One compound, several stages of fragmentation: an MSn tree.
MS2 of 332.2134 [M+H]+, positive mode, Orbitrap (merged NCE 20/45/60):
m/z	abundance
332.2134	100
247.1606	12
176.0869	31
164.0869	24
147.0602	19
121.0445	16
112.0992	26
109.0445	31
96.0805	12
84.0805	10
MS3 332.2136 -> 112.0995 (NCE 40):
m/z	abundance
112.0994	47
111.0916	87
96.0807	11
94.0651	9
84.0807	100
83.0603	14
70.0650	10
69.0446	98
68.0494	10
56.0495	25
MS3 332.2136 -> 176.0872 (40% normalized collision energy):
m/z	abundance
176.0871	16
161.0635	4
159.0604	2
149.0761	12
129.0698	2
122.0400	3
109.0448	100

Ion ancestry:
C19H27FN3O+ -(C13H15FNO)-> C6H12N2+
C19H27FN3O+ -(C8H16N2O)-> C11H11FN+
1. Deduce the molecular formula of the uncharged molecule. C19H26FN3O
2. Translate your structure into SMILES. O=C(NC1CC1)C(c1ccc(F)cc1)N1CCC(N2CCCC2)C1
